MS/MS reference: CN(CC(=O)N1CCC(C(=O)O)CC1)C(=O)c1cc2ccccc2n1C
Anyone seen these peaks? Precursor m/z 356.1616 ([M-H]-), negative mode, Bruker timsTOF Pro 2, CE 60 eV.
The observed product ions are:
mz:171.0569; rel:4
mz:167.0612; rel:4
mz:166.0843; rel:6
mz:166.0742; rel:5
mz:144.0522; rel:5
mz:142.0656; rel:15
mz:137.0716; rel:6
mz:130.0662; rel:41
mz:128.0708; rel:100
mz:116.0504; rel:35
mz:112.0255; rel:5
mz:102.0337; rel:5
Collision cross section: 201.5
